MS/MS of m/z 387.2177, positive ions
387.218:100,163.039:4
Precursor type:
[M+H-H2O]+
Give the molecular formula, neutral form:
C23H32O6
Rings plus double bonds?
8
Biosynthetic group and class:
Terpenoids / Sesquiterpenoids
Groups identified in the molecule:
carboxylic acid, ester, alcohol
State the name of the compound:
Ustusoic acid A
Which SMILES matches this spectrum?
CC=CC=CC=CC(=O)OC1C=C(CO)C(O)(C(=O)O)C2(C)CCCC(C)(C)C12
Natural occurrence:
Aspergillus ustus
Which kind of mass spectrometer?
Orbitrap ID-X
CE:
NCE 20
